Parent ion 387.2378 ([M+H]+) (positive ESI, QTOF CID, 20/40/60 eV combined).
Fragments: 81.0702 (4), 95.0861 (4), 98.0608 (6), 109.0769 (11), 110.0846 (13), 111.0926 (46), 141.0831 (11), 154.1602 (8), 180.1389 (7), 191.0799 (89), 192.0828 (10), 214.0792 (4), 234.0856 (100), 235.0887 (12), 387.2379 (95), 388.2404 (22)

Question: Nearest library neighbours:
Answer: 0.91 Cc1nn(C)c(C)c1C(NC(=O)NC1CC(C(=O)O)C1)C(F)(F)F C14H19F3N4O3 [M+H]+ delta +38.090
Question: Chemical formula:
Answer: C19H29F3N4O
Question: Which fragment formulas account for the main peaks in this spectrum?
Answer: 234.0856 C9H11F3N3O+, 191.0799 C8H10F3N2+, 180.1389 C11H18NO+, 154.1602 C10H20N+, 111.0926 C6H11N2+, 110.0846 C6H10N2+, 98.0608 C5H8NO+, 81.0702 C6H9+
Question: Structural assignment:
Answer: Cc1nn(C)c(C)c1C(NC(=O)N1CCCC1CC1CCCC1)C(F)(F)F
